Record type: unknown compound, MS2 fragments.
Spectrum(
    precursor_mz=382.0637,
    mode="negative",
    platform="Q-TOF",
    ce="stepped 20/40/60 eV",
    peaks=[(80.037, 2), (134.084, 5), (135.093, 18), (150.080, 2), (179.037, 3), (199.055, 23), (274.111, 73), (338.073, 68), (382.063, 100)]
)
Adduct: [M-H]-
Formula: C16H18ClN3O4S
Smiles: CC1CCCc2nc(S(=O)(=O)N(C)c3cc(Cl)ccc3C(=O)O)cn21
